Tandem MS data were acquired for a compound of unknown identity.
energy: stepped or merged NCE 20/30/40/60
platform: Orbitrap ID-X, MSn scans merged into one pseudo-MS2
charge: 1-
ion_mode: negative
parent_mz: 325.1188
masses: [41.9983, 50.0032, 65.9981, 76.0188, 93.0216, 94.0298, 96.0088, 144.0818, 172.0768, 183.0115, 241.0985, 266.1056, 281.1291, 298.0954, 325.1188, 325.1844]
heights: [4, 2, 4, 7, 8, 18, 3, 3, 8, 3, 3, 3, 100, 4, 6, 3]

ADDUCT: [M-H]-
FORMULA: C18H18N2O4
SMILES: COc1cc(C(=O)O)nc(C(=O)NCC2(c3ccccc3)CC2)c1
